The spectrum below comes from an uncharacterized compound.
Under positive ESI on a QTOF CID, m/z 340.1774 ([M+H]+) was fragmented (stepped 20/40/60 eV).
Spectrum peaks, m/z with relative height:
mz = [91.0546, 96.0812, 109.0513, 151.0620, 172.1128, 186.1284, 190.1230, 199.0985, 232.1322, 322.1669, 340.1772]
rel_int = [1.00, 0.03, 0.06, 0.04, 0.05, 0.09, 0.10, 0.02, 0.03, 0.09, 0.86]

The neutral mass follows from [M+H]+ as 340.1774 - 1.0073 = 339.1701 Da.
Note: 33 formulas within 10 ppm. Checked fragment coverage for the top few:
C9H23FN9O2P +1.4 ppm, 97%
C15H22FN5O3 -1.6 ppm, 98%
C18H21N5O2 +1.8 ppm, 100%
Looks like C18H21N5O2 is the answer: fragments fit, +1.8 ppm, RDBE 11.
Which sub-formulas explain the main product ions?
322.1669 C18H20N5O+, loss of water (H2O)
190.1230 C12H16NO+, loss of C6H6N4O
186.1284 C13H16N+, loss of C5H6N4O2
109.0513 C4H5N4+, loss of C14H17NO2
91.0546 C7H7+, loss of C11H15N5O2; benzyl/tropylium
Conclusion: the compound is OC1(Cc2nc(-c3ncc[nH]3)no2)CCCN(Cc2ccccc2)C1, formula C18H21N5O2.
